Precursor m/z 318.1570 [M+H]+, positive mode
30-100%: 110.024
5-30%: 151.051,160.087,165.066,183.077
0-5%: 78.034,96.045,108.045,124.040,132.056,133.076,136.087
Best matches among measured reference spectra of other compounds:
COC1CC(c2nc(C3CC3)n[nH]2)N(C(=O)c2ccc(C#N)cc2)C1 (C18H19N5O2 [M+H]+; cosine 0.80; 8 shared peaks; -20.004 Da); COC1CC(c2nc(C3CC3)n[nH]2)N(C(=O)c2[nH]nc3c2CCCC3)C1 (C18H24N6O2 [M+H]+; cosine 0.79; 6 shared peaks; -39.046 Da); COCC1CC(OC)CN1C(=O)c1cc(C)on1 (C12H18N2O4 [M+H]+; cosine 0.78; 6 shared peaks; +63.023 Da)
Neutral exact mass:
317.1488
Provide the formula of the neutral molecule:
C15H19N5O3
Can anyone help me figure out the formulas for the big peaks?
183.077 C8H11N2O3+, 165.066 C8H9N2O2+, 160.087 C9H10N3+, 151.051 C7H7N2O2+, 110.024 C5H4NO2+
Moieties:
amide, methoxy, pyrrolidine
Propose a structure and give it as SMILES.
COC1CC(c2nc(C3CC3)n[nH]2)N(C(=O)c2ncoc2C)C1
Proper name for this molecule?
3-cyclopropyl-5-[(2S,4R)-4-methoxy-1-(5-methyl-1,3-oxazole-4-carbonyl)pyrrolidin-2-yl]-1H-1,2,4-triazole
MS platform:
Bruker timsTOF Pro 2
CE:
40 eV
CCS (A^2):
174.3
